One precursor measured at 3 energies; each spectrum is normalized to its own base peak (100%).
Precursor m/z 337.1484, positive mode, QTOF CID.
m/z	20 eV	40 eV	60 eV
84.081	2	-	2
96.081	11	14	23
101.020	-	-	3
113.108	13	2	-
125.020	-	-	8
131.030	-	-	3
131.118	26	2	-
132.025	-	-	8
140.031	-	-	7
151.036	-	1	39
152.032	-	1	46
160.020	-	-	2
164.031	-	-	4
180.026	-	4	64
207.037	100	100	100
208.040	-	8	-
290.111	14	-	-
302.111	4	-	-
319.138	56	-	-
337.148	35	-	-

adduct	[M+H]+
formula	C16H18F2N4O2
smiles	c1(C(=O)N2CCC(O)(CN)CC2)c[nH]nc1-c1c(F)cccc1F
